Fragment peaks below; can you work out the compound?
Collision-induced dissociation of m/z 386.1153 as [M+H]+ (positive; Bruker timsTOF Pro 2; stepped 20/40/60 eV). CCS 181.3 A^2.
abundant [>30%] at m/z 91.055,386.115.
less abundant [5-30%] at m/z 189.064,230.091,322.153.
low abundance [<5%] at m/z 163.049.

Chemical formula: C17H18F3N3O2S. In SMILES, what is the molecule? O=S(=O)(Cc1ccccc1)N1CCN(c2ccc(C(F)(F)F)cn2)CC1.
